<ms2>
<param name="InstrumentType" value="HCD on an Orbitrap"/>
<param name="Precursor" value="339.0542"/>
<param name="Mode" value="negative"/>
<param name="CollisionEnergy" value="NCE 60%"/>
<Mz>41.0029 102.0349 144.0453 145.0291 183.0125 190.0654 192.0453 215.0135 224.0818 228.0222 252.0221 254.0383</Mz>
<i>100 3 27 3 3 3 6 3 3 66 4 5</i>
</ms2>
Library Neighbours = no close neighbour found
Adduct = [M-H]-
Neutral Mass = 340.0615
Formula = C18H13ClN2O3
Precursor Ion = C18H12ClN2O3-
Fragments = 228.0222 C13H7ClNO-, 192.0453 C13H6NO-
Smiles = Cc1cc(C(=O)Nc2ccc(Cl)cc2C(=O)c2ccccc2)on1
